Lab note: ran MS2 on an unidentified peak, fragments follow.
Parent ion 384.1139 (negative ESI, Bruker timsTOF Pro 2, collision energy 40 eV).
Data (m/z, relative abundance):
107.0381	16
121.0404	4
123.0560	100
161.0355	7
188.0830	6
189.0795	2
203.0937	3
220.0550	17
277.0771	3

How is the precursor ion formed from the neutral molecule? [M-H]-. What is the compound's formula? C18H19N5O3S. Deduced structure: COc1ccc(-n2c(C)nnc2SCC(=O)NCc2ncccc2O)cc1.
